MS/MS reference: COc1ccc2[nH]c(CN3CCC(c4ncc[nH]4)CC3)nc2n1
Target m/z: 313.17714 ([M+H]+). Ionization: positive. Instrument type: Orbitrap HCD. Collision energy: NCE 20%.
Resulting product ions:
152.11797	100
162.06606	16
164.11807	29
313.17672	34
